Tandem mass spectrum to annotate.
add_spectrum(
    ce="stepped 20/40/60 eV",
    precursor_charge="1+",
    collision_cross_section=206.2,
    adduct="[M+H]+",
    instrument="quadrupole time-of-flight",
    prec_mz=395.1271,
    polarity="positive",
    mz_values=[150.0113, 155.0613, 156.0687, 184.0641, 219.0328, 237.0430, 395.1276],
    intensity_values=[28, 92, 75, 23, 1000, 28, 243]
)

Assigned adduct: [M+H]+. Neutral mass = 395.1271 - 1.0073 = 394.1198 Da.
Within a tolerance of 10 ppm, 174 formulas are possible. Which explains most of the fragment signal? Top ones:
C18H22N2O6S -0.1 ppm, 100%
C21H19ClN4O2 +0.4 ppm, 100%
C16H16F2N6O4 -0.7 ppm, 100%
C20H19N4O3P +0.9 ppm, 100%
No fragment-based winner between C21H19ClN4O2 and C18H22N2O6S; C21H19ClN4O2 is assigned (+0.4 ppm, RDBE 14).
Annotated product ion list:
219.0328 C11H8ClN2O+, loss of C10H12N2O
156.0687 C10H8N2+, loss of C11H12ClN2O2
Best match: Cc1cc(C(=O)Nc2ccc3c(c2)C(=O)N(C)CC3)nn1-c1cccc(Cl)c1 [C21H19ClN4O2]
